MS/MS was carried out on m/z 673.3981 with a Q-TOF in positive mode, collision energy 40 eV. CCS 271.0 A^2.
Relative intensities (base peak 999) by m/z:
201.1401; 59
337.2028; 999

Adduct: [2M+H]+
Neutral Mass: 336.1950
Formula: C20H24N4O
Smiles: Cc1n[nH]c(C)c1CC(=O)N1CCC(c2c[nH]c3ccccc23)CC1
Name: 2-(3,5-dimethyl-1H-pyrazol-4-yl)-1-[4-(1H-indol-3-yl)piperidin-1-yl]ethan-1-one
